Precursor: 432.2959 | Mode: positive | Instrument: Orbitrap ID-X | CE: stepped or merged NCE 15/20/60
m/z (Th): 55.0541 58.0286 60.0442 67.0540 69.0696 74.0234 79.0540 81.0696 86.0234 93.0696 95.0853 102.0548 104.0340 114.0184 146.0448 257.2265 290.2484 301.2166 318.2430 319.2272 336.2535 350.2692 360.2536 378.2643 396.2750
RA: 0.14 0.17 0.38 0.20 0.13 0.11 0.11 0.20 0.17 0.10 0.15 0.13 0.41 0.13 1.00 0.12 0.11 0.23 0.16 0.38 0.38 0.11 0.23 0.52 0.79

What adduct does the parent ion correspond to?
[M+H]+
State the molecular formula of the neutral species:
C22H41NO7
For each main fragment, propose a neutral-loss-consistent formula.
396.2750 C22H38NO5+, 378.2643 C22H36NO4+, 146.0448 C5H8NO4+
Class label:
Fatty Acyls / Fatty acids and conjugates
What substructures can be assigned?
carboxylic acid, ester, alcohol, primary amine
Connectivity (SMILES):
CCCCCCC(O)CCCCCCC=CC(O)C(OC(C)=O)C(O)C(N)C(=O)O
Annotated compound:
Fumifungin
Source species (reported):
Aspergillus fumigatus
